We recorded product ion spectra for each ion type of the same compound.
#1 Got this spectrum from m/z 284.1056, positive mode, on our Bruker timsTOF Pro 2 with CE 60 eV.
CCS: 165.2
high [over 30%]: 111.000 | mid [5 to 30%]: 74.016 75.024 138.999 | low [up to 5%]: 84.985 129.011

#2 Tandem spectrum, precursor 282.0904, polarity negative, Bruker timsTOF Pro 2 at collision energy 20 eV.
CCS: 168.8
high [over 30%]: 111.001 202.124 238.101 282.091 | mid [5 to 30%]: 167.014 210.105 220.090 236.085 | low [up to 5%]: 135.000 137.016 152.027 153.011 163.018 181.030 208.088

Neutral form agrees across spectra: 283.0983 from 284.1056 as [M+H]+; 283.0977 from 282.0904 as [M-H]-.
FORMULA	C14H18ClNO3
FRAGMENTS	from the [M-H]- precursor, 238.101 C13H17ClNO-, 236.085 C13H15ClNO-, 220.090 C13H15ClN-, 202.124 C13H16NO-, 111.001 C6H4Cl-
SMILES	CC(C)(C)CN(CC(=O)O)C(=O)c1ccc(Cl)cc1
